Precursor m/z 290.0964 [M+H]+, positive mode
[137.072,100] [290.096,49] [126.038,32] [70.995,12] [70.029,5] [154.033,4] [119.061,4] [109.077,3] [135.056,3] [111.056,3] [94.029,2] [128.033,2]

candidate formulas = C8H21Cl2N5S (-1.2 ppm), C14H15N3O2S (+2.2 ppm), C19H12FNO (-4.0 ppm), C8H18Cl2FN5O (+6.5 ppm); 40 CHNOPSFCl formulas within 10 ppm
formula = C14H15N3O2S
fragments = 154.033 C7H8NOS+; 137.072 C7H9N2O+; 126.038 C6H8NS+; 119.061 C7H7N2+; 70.029 C3H4NO+
smiles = N1(C(=O)Cc2csc(CC)n2)CCOc2ccncc21
instrument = Bruker timsTOF Pro 2
collision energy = stepped 20/40/60 eV
ccs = 164.9
